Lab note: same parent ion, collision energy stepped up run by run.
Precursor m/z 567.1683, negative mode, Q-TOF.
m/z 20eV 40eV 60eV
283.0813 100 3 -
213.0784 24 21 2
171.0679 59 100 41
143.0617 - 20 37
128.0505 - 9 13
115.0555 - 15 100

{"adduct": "[2M-H]-", "fragments": "283.0813 C12H10F3N4O-, 213.0784 C11H9N4O-, 171.0679 C9H7N4-", "formula": "C12H11F3N4O", "smiles": "OC(Cn1nnnc1C=Cc1ccccc1)C(F)(F)F", "name": "1,1,1-trifluoro-3-[5-(2-phenylethenyl)-1H-1,2,3,4-tetrazol-1-yl]propan-2-ol"}
